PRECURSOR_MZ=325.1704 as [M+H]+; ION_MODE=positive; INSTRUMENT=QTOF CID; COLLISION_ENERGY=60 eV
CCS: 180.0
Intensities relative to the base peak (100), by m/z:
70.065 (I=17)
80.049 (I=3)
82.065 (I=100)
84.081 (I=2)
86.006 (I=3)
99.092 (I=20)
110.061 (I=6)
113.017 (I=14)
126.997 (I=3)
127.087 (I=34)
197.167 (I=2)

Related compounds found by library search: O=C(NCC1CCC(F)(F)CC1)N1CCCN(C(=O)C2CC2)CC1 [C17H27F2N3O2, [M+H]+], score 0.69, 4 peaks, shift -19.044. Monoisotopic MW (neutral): 324.1620. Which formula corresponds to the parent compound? C15H24N4O2S. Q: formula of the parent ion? C15H25N4O2S+. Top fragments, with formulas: 127.087 C6H11N2O+, 99.092 C5H11N2+, 82.065 C5H8N+. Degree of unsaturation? 6. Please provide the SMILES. CCC(C)(C)NC(=O)CN1CCCC1C(=O)Nc1nccs1. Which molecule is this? 1-{[(2-methylbutan-2-yl)carbamoyl]methyl}-N-(1,3-thiazol-2-yl)pyrrolidine-2-carboxamide.
